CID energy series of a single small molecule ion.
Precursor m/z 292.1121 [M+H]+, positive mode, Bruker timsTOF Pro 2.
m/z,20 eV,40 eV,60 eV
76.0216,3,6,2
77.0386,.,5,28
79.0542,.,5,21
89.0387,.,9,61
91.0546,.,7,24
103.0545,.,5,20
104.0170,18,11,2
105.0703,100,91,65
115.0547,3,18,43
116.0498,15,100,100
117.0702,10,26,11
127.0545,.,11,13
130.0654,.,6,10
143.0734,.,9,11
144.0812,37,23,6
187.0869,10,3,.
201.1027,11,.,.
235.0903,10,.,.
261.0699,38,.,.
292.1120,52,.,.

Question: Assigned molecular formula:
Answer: C14H17N3O2S
Question: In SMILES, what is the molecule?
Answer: CNC(=O)CSc1nnc(CC(C)c2ccccc2)o1
Question: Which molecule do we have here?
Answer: N-methyl-2-{[5-(2-phenylpropyl)-1,3,4-oxadiazol-2-yl]sulfanyl}acetamide
